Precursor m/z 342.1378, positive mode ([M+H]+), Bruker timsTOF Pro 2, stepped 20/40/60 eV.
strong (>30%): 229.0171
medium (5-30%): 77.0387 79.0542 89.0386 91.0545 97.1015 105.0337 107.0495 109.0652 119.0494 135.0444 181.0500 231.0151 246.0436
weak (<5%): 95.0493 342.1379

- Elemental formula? C16H23NO5S
- Name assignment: 2-(4-methoxy-3-{[(2-methylcyclopentyl)methyl]sulfamoyl}phenyl)acetic acid
- Candidate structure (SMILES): COc1ccc(CC(=O)O)cc1S(=O)(=O)NCC1CCCC1C
